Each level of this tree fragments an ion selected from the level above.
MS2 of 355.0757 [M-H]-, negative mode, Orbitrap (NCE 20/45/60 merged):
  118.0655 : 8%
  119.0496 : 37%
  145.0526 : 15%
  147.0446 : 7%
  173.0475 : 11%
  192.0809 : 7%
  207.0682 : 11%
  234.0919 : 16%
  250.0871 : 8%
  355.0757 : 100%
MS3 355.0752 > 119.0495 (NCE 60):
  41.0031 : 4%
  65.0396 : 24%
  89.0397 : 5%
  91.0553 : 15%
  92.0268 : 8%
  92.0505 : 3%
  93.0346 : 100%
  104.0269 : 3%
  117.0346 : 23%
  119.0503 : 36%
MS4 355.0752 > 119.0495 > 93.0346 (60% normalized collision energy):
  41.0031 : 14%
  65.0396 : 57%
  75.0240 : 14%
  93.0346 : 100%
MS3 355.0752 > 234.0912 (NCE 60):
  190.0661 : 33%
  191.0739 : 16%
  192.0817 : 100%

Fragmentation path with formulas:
C18H15N2O4S- -(C2H3NO3S)-> C16H12NO-
Predicted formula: C18H16N2O4S
Resolved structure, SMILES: CC(=O)NS(=O)(=O)c1ccc(-c2c(-c3ccccc3)noc2C)cc1
